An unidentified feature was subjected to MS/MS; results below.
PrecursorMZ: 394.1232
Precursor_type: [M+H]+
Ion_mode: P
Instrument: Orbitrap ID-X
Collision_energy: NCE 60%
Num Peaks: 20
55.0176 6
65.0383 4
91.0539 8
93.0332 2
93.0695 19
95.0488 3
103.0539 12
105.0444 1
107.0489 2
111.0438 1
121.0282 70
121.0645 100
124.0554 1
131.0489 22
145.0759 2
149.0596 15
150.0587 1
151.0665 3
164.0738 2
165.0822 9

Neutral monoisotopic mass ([M+H]+): 394.1232 - 1.0073 = 393.1159 Da
formula_candidates=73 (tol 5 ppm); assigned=C18H20FN3O4S; error=+0.2 ppm; rdbe=10
Main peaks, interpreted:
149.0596 C9H9O2+, loss of C9H12FN3O2S
131.0489 C9H7O+, loss of C9H14FN3O3S
121.0645 C8H9O+, loss of C10H12FN3O3S
121.0282 C7H5O2+, loss of C11H16FN3O2S
93.0695 C7H9+, loss of C11H12FN3O4S
Fragment-to-structure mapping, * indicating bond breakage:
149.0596 *C(=O)c1ccccc1OCC
121.0645 *c1ccccc1OCC
121.0282 *Oc1ccccc1C(*)=O
Answer: C18H20FN3O4S, CCOc1ccccc1C(=O)NCCN1c2cc(F)ccc2N(C)S1(=O)=O
